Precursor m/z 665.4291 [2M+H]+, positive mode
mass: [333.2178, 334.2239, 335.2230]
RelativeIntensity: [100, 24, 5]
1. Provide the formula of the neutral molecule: C19H28N2O3
2. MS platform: Bruker timsTOF Pro 2
3. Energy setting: 20 eV
4. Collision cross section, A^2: 273.5
